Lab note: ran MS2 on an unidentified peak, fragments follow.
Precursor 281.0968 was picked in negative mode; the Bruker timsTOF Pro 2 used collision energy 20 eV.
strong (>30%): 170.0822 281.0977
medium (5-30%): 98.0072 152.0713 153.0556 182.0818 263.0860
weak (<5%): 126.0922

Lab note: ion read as [M-H]-, so M = 281.0968 + 1.0073 = 282.1041 Da.
Mass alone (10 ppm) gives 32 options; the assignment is C13H18N2O3S, error +0.9 ppm, RDBE 6.
Fragment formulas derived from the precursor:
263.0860 C13H15N2O2S-, loss of water (H2O)
182.0818 C9H12NO3-, loss of C4H5NS
170.0822 C8H12NO3-, loss of C5H5NS
153.0556 C8H9O3-, loss of C5H8N2S
152.0713 C8H10NO2-, loss of C5H7NOS
98.0072 C4H4NS-, loss of C9H13NO3
These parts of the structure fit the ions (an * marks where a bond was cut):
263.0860 *C(=O)C1CCC(C(=O)NCCc2nccs2)CC1
182.0818 *CNC(=O)C1CCC(C(=O)O)CC1
170.0822 *NC(=O)C1CCC(C(=O)O)CC1
153.0556 *C(=O)C1CCC(C(=O)O)CC1
Pretty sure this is O=C(O)C1CCC(C(=O)NCCc2nccs2)CC1 - formula checks out as C13H18N2O3S.
